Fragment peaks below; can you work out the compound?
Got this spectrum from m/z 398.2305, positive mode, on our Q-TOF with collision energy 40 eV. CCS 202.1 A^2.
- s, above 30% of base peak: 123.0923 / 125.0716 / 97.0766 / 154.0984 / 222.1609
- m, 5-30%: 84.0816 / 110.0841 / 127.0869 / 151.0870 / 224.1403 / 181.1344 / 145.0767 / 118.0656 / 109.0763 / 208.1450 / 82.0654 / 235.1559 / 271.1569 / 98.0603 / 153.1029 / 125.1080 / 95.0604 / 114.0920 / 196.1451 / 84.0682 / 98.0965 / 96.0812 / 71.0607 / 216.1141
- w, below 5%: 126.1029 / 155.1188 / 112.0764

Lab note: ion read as [M+H]+, so M = 398.2305 - 1.0073 = 397.2232 Da.
formula_candidates=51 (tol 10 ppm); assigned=C20H27N7O2; error=+1.5 ppm; rdbe=11
Diagnostic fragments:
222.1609 C12H20N3O+, loss of C8H8N4O
154.0984 C7H12N3O+, loss of C13H16N4O
125.0716 C6H9N2O+, loss of C14H19N5O
123.0923 C7H11N2+, loss of C13H17N5O2
110.0841 C6H10N2+, loss of C14H18N5O2
97.0766 C5H9N2+, loss of C15H19N5O2
84.0816 C5H10N+, loss of C15H18N6O2
Substructure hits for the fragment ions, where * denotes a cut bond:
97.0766 *CN1CCN(*)CC1
The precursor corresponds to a C20H27N7O2 species with structure Cc1ccc(-c2nnn(CC(=O)N3CCN(CC(=O)N4CCCC4)CC3)n2)cc1.
